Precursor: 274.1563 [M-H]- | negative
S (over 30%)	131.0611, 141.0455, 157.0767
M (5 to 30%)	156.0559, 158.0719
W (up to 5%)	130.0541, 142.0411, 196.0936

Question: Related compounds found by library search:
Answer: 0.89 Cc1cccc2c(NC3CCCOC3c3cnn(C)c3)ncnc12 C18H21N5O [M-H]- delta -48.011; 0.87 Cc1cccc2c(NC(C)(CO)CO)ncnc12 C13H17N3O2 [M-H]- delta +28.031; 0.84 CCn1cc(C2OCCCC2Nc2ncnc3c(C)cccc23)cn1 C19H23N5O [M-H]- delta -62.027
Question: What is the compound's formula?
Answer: C15H21N3O2
Question: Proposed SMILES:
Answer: c1nc(NC(C)(CCO)COC)c2cccc(C)c2n1
Question: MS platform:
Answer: Bruker timsTOF Pro 2
Question: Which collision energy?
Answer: 60 eV
Question: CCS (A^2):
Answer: 167.5
